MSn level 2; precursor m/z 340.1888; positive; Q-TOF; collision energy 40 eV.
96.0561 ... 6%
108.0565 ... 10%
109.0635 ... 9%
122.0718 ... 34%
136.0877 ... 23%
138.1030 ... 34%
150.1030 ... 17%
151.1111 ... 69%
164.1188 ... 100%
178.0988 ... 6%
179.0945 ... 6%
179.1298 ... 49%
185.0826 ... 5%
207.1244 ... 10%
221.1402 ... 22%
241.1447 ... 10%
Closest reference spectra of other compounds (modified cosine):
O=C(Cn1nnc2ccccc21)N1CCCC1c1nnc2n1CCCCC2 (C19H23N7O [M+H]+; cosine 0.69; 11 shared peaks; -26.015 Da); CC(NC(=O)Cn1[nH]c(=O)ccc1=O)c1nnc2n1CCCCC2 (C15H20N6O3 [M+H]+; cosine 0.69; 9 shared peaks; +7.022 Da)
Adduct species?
[M+H]+
Monoisotopic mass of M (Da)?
339.1808
Molecular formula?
C17H21N7O
Fragment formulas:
179.1298 C9H15N4+, 164.1188 C9H14N3+, 138.1030 C7H12N3+, 136.0877 C7H10N3+, 122.0718 C6H8N3+
Functional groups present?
amide; benzene ring
What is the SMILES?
CC(NC(=O)Cn1nnc2ccccc21)c1nnc2n1CCCCC2
Chemical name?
2-(1H-1,2,3-benzotriazol-1-yl)-N-(1-{5H,6H,7H,8H,9H-[1,2,4]triazolo[4,3-a]azepin-3-yl}ethyl)acetamide
